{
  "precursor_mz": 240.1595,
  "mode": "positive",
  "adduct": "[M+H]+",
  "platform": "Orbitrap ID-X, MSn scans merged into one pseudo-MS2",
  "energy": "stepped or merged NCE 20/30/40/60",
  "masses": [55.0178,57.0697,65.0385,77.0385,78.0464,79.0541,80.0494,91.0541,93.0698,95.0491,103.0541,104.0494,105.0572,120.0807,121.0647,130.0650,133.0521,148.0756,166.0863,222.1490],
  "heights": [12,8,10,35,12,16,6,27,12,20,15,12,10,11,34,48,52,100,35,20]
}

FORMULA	C13H21NO3
FRAGMENTS	148.0756 C9H10NO+; 133.0521 C8H7NO+; 130.0650 C9H8N+
DIAGNOSTIC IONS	91.0541 = benzyl/tropylium, 77.0385 = phenyl
NAME	Salbutamol
SMILES	CC(C)(C)NCC(O)c1ccc(O)c(CO)c1
